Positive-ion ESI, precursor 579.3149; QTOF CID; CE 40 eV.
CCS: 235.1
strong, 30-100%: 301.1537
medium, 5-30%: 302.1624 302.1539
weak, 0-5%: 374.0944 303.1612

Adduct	[2M+Na]+
Formula	C15H22N2O3
